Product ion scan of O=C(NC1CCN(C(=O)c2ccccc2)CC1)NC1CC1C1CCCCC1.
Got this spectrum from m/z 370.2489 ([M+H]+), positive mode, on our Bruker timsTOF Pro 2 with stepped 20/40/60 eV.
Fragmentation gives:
(105.0339 1000)
(231.1136 857)
(140.1441 787)
(205.1344 543)
(370.2500 280)
(188.1079 236)
(81.0704 229)
(77.0390 203)
(123.1174 137)
(79.0545 32)
Collision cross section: 198.3
